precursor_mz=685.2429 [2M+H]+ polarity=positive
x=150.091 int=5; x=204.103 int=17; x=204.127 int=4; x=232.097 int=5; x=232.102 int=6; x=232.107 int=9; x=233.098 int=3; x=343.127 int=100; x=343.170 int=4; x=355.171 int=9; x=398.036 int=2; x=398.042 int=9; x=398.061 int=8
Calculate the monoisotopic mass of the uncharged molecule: 342.1191
Which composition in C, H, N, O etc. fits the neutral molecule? C16H17F3N2O3
Precursor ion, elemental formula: C32H35F6N4O6+
Fragment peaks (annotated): 232.097 C13H14NO3+, 150.091 C9H12NO+
Ring/double-bond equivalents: 8
Candidate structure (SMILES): O=C1CC(C(=O)N2CCc3ccc(O)cc3C2)CN1CC(F)(F)F
Which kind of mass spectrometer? Bruker timsTOF Pro 2
Which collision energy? stepped 20/40/60 eV
CCS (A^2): 239.2
